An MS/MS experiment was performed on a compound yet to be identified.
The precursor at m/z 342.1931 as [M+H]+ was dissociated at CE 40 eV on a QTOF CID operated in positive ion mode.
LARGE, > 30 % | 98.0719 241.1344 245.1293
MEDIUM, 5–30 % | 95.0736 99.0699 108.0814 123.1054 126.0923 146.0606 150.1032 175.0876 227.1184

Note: [M+H]+ assumed; M = 342.1931 - 1.0073 = 341.1858 Da.
10 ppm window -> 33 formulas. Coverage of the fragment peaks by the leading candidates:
C9H25FN9O2P +1.6 ppm, 92%
C18H23N5O2 +1.9 ppm, 98%
C10H27N7O4S +3.8 ppm, 84%
C13H23F4N5O +5.7 ppm, 87%
C17H27NO6 +5.8 ppm, 90%
Chosen: C18H23N5O2. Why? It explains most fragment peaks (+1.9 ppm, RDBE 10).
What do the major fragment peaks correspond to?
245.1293 C14H17N2O2+, loss of C4H7N3
241.1344 C15H17N2O+, loss of C3H7N3O
175.0876 C10H11N2O+, loss of C8H13N3O
126.0923 C7H12NO+, loss of C11H12N4O
98.0719 C4H8N3+, loss of C14H16N2O2
Correct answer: Cn1cnnc1CC1(O)CCCN(CCOc2ccc(C#N)cc2)C1 with formula C18H23N5O2
